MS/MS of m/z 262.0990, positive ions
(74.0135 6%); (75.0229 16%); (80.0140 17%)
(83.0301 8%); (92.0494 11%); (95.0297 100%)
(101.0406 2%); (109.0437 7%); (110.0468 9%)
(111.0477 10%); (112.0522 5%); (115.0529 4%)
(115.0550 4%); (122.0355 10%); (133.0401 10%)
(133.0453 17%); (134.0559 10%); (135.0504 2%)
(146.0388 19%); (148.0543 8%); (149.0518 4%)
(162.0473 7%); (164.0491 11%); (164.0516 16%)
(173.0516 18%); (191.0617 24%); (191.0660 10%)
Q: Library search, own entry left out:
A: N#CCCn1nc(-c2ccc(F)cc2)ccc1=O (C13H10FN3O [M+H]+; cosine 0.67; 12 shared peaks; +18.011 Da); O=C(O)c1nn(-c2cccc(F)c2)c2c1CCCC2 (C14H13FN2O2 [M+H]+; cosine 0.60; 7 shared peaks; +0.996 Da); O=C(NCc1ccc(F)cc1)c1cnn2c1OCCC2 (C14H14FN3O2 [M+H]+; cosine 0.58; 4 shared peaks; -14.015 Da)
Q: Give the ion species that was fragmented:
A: [M+H]+
Q: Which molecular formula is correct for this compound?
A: C13H12FN3O2
Q: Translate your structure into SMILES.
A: NC(=O)CCn1nc(-c2ccc(F)cc2)ccc1=O
Q: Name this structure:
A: 3-[3-(4-fluorophenyl)-6-oxo-1,6-dihydropyridazin-1-yl]propanamide
Q: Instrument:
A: Bruker timsTOF Pro 2
Q: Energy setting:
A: 60 eV
Q: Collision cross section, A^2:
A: 156.4
